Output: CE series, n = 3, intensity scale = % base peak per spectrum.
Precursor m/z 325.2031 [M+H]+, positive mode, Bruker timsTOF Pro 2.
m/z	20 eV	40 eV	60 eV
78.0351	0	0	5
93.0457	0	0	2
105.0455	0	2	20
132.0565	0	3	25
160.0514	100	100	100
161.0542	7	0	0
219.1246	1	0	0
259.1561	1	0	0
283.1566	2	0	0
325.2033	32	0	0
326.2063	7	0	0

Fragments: 160.0514 C8H6N3O+; 132.0565 C7H6N3+
Formula: C19H24N4O
Smiles: C1C2C=CC(C2)C1CN(C(=O)c1cnn2ccc(C)nc12)C(C)C
Name: N-({bicyclo[2.2.1]hept-5-en-2-yl}methyl)-5-methyl-N-(propan-2-yl)pyrazolo[1,5-a]pyrimidine-3-carboxamide
